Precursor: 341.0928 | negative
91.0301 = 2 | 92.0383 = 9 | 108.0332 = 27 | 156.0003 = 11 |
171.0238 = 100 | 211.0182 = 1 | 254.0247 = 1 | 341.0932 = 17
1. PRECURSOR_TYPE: [M-H]-
2. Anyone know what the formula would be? C13H18N4O5S
3. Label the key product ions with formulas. 171.0238 C6H7N2O2S-, 156.0003 C5H4N2O2S-, 108.0332 C5H4N2O-, 92.0383 C5H4N2-
4. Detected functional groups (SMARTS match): amide; sulfone; urea; pyridine; morpholine
5. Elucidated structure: CS(=O)(=O)c1ccc(NC(=O)NCC(=O)N2CCOCC2)cn1
6. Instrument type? Bruker timsTOF Pro 2
7. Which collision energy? 20/40/60 eV combined
8. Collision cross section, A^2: 182.6
